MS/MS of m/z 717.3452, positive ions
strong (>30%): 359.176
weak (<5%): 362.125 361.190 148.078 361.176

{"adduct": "[2M+H]+", "neutral_mass": "358.1681", "formula": "C23H22N2O2", "smiles": "Cc1cccc(-c2cccc(C(=O)NC3CCCc4[nH]c(=O)ccc43)c2)c1", "instrument": "Bruker timsTOF Pro 2", "collision_energy": "40 eV", "ccs": "276.6"}
